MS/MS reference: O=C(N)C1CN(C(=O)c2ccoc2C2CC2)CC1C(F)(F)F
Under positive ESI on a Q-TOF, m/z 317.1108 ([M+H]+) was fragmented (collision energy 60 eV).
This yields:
strong (>30%): 77.039 79.055
medium (5-30%): 107.050
weak (<5%): 135.044
Ion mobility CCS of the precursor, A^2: 163.9
